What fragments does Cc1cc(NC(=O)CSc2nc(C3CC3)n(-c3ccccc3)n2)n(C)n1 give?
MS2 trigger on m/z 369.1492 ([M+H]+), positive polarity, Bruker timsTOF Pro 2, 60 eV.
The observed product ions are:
112.0875:100 134.0180:51 119.0609:47 136.0220:43 129.0480:37 230.0754:34 91.0550:31 148.0220:28 163.0330:26 131.0623:24 156.0613:19 144.0814:18 202.0440:17 97.0640:17 138.0666:15 104.0499:14
